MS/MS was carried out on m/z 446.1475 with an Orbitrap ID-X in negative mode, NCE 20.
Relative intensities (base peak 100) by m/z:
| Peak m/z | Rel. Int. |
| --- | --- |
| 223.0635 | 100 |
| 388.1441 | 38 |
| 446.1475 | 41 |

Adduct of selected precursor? [M-H]-. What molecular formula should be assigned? C22H26ClN3O5. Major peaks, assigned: 388.1441 C20H23ClN3O3-, 223.0635 C11H12ClN2O-. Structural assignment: COc1cc(NC(=O)Cn2c3ccc(Cl)cc3c(=O)n2C(C)(C)C)cc(OC)c1OC.
